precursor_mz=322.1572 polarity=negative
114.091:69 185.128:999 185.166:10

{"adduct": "[M-H]-", "formula": "C16H22FN3O3", "groups": "urea; carbamate; benzene ring; aryl fluoride", "smiles": "CCNC(=O)NC1CCCC(OC(=O)Nc2ccc(F)cc2)C1", "instrument": "Orbitrap ID-X", "collision_energy": "NCE 15%"}
